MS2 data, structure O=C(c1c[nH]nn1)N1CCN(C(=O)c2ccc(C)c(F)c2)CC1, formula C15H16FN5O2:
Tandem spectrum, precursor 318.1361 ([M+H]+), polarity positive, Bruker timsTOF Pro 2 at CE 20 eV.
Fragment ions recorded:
- mz: 70.030, int: 9 C3H4NO+
- mz: 84.069, int: 3 C4H8N2+
- mz: 99.093, int: 2 C5H11N2+
- mz: 109.044, int: 2 C7H6F+
- mz: 137.040, int: 100 C8H6FO+
- mz: 176.050, int: 3
- mz: 176.054, int: 3 C7H6N5O+
- mz: 221.108, int: 18 C12H14FN2O+
- mz: 223.123, int: 3
- mz: 262.135, int: 7
- mz: 318.133, int: 6 C15H17FN5O2+
